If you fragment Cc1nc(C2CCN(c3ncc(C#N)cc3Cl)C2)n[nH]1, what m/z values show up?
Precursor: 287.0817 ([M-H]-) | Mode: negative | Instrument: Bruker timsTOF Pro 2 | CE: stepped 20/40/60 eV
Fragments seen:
95.0495 = 21 (C4H5N3-)
116.0257 = 104 (C6H2N3-)
117.0464 = 28 (C7H5N2-)
118.0413 = 53 (C6H4N3-)
120.0569 = 35 (C6H6N3-)
121.0649 = 69 (C6H7N3-)
122.0730 = 958 (C6H8N3-)
142.0408 = 47 (C8H4N3-)
152.0030 = 228 (C6H3ClN3-)
224.0941 = 51 (C12H10N5-)
251.1054 = 286 (C13H11N6-)
287.0826 = 999 (C13H12ClN6-)
Collision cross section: 170.5
